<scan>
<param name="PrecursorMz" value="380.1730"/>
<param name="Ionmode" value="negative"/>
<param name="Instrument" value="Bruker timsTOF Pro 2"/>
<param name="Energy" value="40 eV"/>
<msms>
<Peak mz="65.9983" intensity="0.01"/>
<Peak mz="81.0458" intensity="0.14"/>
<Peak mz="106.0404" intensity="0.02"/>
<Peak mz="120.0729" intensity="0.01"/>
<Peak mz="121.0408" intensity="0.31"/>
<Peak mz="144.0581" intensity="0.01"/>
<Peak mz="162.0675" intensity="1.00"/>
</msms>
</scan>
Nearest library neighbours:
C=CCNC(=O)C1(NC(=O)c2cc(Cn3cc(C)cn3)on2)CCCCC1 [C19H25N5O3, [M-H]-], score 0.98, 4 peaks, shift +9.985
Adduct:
[M-H]-
What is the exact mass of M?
381.1801
Molecular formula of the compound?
C20H23N5O3
Structural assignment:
Cc1cnn(Cc2cc(C(=O)Nc3ccccc3N3CCC(O)CC3)no2)c1
